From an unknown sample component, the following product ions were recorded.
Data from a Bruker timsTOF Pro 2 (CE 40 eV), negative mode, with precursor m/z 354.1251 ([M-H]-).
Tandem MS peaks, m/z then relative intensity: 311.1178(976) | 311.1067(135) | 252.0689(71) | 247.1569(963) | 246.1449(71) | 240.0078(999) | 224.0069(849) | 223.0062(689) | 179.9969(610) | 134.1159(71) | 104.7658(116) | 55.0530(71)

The [M-H]- assignment implies a neutral mass of 354.1251 + 1.0073 = 355.1324 Da.
Searched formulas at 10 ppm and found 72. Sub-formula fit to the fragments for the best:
C14H21N5O4S +2.7 ppm, 82%
C13H23ClFN3O5 +3.8 ppm, 71%
C12H23FN3O6P +4.3 ppm, 71%
C12H18FN9OS -4.3 ppm, 67%
C9H22ClN9O2S +5.1 ppm, 71%
Chosen: C14H21N5O4S. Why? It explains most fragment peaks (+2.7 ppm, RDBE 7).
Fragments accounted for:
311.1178 C13H19N4O3S-, loss of CHNO
240.0078 C8H6N3O4S-, loss of C6H14N2
Substructure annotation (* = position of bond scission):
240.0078 *S(=O)(=O)c1cnc2c(c1)c(=O)[nH]c(=O)n2C
Everything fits CCC(N)(CC)CNS(=O)(=O)c1cnc2c(c1)c(=O)[nH]c(=O)n2C, a C14H21N5O4S molecule.
